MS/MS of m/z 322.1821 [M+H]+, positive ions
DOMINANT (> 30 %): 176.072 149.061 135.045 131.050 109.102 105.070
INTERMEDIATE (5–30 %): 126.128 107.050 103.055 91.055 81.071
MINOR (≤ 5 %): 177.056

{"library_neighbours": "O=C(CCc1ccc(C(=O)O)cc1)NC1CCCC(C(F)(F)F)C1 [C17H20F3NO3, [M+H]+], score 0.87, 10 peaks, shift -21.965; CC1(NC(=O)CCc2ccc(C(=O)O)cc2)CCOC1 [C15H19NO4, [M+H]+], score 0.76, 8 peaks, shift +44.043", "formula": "C18H24FNO3", "fragments": "177.056 C10H9O3+, 126.128 C8H16N+, 109.102 C8H13+, 107.050 C7H7O+, 105.070 C8H9+, 103.055 C8H7+, 91.055 C7H7+, 81.071 C6H9+", "name": "4-(2-{[1-(4-fluorocyclohexyl)ethyl]carbamoyl}ethyl)benzoic acid", "smiles": "CC(NC(=O)CCc1ccc(C(=O)O)cc1)C1CCC(F)CC1", "instrument": "Bruker timsTOF Pro 2", "collision_energy": "40 eV", "ccs": "181.1"}
